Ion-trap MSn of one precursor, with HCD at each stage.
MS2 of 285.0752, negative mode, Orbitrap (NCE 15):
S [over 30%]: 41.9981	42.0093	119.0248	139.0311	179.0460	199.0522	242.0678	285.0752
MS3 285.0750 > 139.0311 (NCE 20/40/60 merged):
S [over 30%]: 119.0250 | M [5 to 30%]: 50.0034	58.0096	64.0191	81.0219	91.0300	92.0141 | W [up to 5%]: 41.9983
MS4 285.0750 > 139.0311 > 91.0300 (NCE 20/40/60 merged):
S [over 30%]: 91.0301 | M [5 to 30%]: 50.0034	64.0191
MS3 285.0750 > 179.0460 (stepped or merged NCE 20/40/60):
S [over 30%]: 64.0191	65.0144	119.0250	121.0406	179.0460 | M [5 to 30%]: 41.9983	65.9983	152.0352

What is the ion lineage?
C9H10FN6O4- -(C3H6N4O3)-> C6H4FN2O- -(CHFO)-> C5H3N2-
Question: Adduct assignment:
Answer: [M-H]-
Question: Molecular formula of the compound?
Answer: C9H11FN6O4
Question: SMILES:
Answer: [N-]=[N+]=NC1C(CO)OC(n2cc(F)c(N)nc2=O)C1O
